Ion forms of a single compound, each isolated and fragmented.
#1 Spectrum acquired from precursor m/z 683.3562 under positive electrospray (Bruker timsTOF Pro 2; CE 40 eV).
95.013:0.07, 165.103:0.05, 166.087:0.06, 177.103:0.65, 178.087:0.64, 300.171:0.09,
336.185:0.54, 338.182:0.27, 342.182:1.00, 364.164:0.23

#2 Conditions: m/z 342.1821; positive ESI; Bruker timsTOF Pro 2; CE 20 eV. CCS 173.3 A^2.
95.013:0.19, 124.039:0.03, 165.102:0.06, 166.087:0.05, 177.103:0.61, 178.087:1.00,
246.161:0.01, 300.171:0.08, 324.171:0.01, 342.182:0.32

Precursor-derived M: 341.1745 from 683.3562 as [2M+H]+; 341.1748 from 342.1821 as [M+H]+.
{"formula": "C19H23N3O3", "fragments": "from the [M+H]+ precursor, 300.171 C17H22N3O2+, 178.087 C10H12NO2+, 177.103 C10H13N2O+, 165.102 C9H13N2O+, 95.013 C5H3O2+", "smiles": "c1cc(NC2CCN(C(=O)c3ccoc3)CC2)cc(NC(C)=O)c1C", "name": "N-(5-{[1-(furan-3-carbonyl)piperidin-4-yl]amino}-2-methylphenyl)acetamide"}
